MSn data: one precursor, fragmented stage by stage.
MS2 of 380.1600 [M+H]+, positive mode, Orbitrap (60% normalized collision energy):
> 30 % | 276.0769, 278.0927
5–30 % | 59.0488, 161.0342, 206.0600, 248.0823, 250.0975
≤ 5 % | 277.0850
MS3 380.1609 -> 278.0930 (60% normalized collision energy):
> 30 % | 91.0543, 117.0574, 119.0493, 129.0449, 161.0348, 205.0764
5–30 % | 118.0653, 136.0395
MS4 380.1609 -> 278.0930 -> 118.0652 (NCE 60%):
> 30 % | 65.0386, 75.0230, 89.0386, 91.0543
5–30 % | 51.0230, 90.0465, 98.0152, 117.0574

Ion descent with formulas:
C21H22N3O4+ -(C5H10O2)-> C16H12N3O2+ -(C8H4N2O2)-> C8H8N+
- Which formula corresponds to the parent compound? C21H21N3O4
- Which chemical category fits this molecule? Benzodiazines
- Identify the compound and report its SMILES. C#Cc1cccc(Nc2ncnc3cc(OCCOC)c(OCCO)cc23)c1
